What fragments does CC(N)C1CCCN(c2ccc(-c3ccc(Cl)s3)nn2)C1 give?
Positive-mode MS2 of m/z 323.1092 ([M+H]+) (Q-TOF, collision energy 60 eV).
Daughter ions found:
(149.0299, 42) (154.9720, 43) (161.0173, 88) (175.0328, 36) (194.9784, 94) (202.0441, 35) (211.0098, 63) (238.0207, 100)
Collision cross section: 175.7
